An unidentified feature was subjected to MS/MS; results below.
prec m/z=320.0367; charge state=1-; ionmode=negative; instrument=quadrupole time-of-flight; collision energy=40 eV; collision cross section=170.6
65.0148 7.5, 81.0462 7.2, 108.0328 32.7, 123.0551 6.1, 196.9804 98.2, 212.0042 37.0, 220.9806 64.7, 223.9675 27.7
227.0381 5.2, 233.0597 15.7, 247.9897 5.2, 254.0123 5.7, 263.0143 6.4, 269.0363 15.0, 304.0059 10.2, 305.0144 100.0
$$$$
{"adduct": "[M-H-H2O]-", "precursor_ion": "C15H12Cl2N3O-", "formula": "C15H15Cl2N3O2", "smiles": "Cc1cc(C(=O)N(C)C2c3cc(Cl)cc(Cl)c3CC2O)[nH]n1"}
